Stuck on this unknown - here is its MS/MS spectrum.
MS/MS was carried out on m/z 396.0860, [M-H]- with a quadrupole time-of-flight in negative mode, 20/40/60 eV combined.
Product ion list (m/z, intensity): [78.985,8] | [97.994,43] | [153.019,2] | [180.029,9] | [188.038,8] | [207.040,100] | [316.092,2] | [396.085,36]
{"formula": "C17H20FN3O3S2", "groups": "sulfone, urea, benzene ring, pyrrolidine, thiazole, aryl fluoride", "smiles": "CS(=O)(=O)CC1CCCN1C(=O)Nc1ncc(Cc2ccc(F)cc2)s1"}
